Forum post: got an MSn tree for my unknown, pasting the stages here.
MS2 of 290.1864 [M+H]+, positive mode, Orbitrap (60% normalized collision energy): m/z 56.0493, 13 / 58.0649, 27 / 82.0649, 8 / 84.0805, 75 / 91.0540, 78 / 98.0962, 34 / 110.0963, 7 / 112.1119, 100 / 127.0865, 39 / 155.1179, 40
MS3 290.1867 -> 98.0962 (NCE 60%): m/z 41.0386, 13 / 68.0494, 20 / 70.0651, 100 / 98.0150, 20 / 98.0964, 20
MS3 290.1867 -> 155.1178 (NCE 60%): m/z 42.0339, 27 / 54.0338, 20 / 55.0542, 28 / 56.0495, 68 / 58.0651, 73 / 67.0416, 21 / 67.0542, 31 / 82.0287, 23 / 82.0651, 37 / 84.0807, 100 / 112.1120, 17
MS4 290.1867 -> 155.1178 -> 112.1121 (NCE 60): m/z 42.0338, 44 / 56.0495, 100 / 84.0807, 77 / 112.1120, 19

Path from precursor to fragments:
C16H24N3O2+ -(C10H12N2O2)-> C6H12N+
C16H24N3O2+ -(C8H9NO)-> C8H15N2O+ -(CHNO)-> C7H14N+
Formula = C16H23N3O2
Smiles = CCN1CCCC1CNC(=O)C(=O)NCc1ccccc1
